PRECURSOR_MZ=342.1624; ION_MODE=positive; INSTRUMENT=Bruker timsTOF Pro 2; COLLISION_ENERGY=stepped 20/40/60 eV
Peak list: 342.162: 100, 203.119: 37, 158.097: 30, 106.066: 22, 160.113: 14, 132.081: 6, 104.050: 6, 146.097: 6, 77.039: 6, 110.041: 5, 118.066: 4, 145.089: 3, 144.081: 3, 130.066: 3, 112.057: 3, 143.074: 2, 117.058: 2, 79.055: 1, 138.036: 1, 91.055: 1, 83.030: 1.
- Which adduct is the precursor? [M+H]+
- What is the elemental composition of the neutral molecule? C19H20FN3O2
- Name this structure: N'-(4-fluorophenyl)-N-[(1-phenylpyrrolidin-3-yl)methyl]ethanediamide
- Assigned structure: O=C(NCC1CCN(c2ccccc2)C1)C(=O)Nc1ccc(F)cc1
